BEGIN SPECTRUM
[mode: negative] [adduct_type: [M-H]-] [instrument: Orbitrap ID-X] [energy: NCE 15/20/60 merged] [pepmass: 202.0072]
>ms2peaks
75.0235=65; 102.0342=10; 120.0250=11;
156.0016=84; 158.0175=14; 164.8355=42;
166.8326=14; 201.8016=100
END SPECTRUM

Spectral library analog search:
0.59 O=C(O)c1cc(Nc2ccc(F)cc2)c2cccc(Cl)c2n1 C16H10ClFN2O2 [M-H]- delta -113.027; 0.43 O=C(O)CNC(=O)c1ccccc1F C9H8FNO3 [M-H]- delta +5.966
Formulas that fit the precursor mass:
C8H7ClFNO2 (-2.3 ppm), C11H6ClNO (+3.4 ppm), C9H5N3OS (-4.2 ppm), C10H6NO2P (+4.2 ppm); 6 CHNOPSFCl formulas within 5 ppm
What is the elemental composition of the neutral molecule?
C8H7ClFNO2
Note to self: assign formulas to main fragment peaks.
158.0175 C7H6ClFN-; 156.0016 C7H4ClFN-; 75.0235 C6H3-
Annotation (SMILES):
NC(C(=O)O)c1ccc(Cl)c(F)c1
